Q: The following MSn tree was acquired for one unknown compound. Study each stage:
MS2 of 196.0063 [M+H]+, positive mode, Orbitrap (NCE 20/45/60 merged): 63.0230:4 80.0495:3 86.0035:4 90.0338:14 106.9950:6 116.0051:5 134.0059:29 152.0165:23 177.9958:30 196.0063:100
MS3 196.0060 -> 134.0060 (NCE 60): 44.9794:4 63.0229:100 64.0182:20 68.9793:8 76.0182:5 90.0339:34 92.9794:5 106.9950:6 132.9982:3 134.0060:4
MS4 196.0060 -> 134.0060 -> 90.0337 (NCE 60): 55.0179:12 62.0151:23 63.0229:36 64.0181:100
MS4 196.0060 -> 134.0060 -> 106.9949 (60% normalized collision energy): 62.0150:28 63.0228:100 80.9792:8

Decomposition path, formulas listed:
C8H6NO3S+ -(CH2O3)-> C7H4NS+ -(CS)-> C6H4N+
C8H6NO3S+ -(CH2O3)-> C7H4NS+ -(CHN)-> C6H3S+
1. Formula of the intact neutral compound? C8H5NO3S
2. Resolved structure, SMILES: O=C(O)c1cc2cc[nH]c(=O)c2s1
